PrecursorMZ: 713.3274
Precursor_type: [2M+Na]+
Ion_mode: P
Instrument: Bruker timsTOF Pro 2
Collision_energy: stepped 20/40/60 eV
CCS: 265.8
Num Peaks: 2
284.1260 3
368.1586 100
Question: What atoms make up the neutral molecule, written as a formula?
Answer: C18H23N3O4
Question: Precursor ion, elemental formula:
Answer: C36H46N6NaO8+
Question: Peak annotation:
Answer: 368.1586 C18H23N3NaO4+, 284.1260 C15H19NNaO3+
Question: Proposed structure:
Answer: Cc1nc(C2CN(C(=O)COc3cccc(C(C)C)c3)CCO2)no1
